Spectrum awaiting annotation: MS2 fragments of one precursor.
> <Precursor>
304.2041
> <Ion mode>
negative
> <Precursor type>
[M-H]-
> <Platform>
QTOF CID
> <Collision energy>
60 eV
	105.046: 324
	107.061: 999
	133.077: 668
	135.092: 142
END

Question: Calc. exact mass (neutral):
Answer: 305.2103
Question: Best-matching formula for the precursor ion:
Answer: C17H26N3O2-
Question: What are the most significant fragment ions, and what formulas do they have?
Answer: 135.092 C8H11N2-; 133.077 C8H9N2-; 107.061 C6H7N2-; 105.046 C6H5N2-
Question: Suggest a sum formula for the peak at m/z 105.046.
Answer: C6H5N2-
Question: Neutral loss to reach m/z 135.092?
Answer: C9H15NO2
Question: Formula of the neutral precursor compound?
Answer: C17H27N3O2
Question: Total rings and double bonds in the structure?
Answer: 6
Question: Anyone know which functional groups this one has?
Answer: amide, alcohol, pyrimidine
Question: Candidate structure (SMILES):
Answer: CCc1ncnc(CC)c1C(=O)NCC1CCCC(CO)C1
